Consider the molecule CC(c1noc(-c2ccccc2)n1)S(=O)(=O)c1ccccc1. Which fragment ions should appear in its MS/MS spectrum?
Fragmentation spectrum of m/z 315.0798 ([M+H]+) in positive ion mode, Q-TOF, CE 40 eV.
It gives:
ABUNDANT: 105.034,125.007 [C6H5OS+],173.072 [C10H9N2O+] | LESS ABUNDANT: 77.040 [C6H5+],97.012 [C5H5S+] | LOW ABUNDANCE: 79.055 [C6H7+],104.050,143.017 [C6H7O2S+]
